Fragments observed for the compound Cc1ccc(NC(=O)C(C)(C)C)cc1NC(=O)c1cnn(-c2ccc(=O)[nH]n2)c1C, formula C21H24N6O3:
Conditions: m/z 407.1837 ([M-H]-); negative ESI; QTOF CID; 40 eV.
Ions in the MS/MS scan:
|mass/charge|intensity (%)|Ion|
|:-:|:-:|:-:|
|110.035|44||
|133.052|17|C6H5N4-|
|173.036|14|C9H5N2O2-|
|173.047|23|C8H5N4O-|
|175.062|100|C8H7N4O-|
|201.042|16|C9H5N4O2-|
|231.113|77|C13H15N2O2-|
|407.184|12|C21H23N6O3-|
Collision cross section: 213.0
